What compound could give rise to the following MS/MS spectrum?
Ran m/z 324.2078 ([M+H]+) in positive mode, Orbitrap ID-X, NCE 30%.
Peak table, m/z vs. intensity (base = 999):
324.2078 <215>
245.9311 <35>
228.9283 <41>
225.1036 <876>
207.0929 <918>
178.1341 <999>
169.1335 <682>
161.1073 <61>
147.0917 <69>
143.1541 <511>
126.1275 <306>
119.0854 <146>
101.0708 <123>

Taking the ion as [M+H]+, the neutral mass is 324.2078 - 1.0073 = 323.2005 Da.
Searched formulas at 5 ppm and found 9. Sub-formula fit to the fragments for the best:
C17H26FN3O2 -1.2 ppm, 98%
C20H25N3O +2.4 ppm, 61%
C18H30NO2P -2.8 ppm, 47%
C19H30ClNO -3.3 ppm, 47%
C10H23F2N9O +3.6 ppm, 53%
Record: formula C17H26FN3O2; mass accuracy -1.2 ppm; RDBE 6; chosen by fragment support.
Identify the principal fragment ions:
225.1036 C11H14FN2O2+, loss of C6H13N
207.0929 C11H12FN2O+, loss of C6H15NO
178.1341 C10H16N3+, loss of C7H11FO2
169.1335 C9H17N2O+, loss of C8H10FNO
143.1541 C8H19N2+, loss of C9H8FNO2
Hence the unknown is CN(CCNC(=O)NCC(O)c1cccc(F)c1)C1CCCC1, corresponding to C17H26FN3O2.
